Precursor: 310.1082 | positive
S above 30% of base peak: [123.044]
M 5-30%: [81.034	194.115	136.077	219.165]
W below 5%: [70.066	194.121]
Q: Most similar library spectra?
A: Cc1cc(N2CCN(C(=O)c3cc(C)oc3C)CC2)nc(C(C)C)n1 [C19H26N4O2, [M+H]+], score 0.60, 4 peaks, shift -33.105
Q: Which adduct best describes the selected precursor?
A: [M+Na]+
Q: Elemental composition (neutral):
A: C13H21NO4S
Q: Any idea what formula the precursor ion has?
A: C13H21NNaO4S+
Q: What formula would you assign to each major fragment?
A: 136.077 C8H10NO+; 123.044 C7H7O2+; 81.034 C5H5O+
Q: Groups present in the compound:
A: amide, sulfone, furan
Q: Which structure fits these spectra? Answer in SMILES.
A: CCS(=O)(=O)CC(C)N(C)C(=O)c1cc(C)oc1C
Q: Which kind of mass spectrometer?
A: Bruker timsTOF Pro 2
Q: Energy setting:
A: 60 eV
Q: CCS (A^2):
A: 171.8
